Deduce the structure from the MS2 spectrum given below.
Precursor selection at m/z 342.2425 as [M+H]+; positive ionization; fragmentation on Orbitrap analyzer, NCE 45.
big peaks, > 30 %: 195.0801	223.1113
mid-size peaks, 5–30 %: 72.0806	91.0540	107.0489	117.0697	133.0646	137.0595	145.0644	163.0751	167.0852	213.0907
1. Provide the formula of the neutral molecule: C22H31NO2
2. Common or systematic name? Desfesoterodine
3. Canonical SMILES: CC(C)N(CCC(c1ccccc1)c1cc(CO)ccc1O)C(C)C
